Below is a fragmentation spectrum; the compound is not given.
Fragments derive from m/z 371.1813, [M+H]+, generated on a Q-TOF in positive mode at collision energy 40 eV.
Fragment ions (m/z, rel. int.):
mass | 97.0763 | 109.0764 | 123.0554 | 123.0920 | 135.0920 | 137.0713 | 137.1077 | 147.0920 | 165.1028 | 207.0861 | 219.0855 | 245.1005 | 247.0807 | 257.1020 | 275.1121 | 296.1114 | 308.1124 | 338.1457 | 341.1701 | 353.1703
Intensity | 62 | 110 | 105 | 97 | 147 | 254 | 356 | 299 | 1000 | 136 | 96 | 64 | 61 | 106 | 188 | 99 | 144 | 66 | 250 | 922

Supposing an [M+H]+ ion, M works out to 371.1813 - 1.0073 = 370.1740 Da.
Taking C16H21F3N6O from the 70 candidates at 10 ppm (+3.1 ppm error, RDBE 8).
Major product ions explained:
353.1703 C16H20F3N6+, loss of water (H2O)
341.1701 C15H20F3N6+, loss of formaldehyde (CH2O)
275.1121 C11H14F3N4O+, loss of C5H8N2
165.1028 C9H13N2O+, loss of C7H9F3N4
147.0920 C9H11N2+, loss of C7H11F3N4O
137.1077 C8H13N2+, loss of C8H9F3N4O
137.0713 C7H9N2O+, loss of C9H13F3N4
The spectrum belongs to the C16H21F3N6O compound C(C)n1ccnc1C1OCCC1Nc1nc(N(C)C)cc(C(F)(F)F)n1.
